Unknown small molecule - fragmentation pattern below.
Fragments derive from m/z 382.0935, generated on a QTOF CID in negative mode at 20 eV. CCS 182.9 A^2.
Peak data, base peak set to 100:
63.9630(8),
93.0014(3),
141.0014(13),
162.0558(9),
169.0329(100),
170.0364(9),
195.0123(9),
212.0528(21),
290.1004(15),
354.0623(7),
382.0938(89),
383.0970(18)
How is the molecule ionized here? [M-H]-. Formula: C18H19F2NO4S. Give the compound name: N-{1-[3-(difluoromethoxy)phenyl]ethyl}-2-(ethanesulfonyl)benzamide. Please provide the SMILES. CCS(=O)(=O)c1ccccc1C(=O)NC(C)c1cccc(OC(F)F)c1.
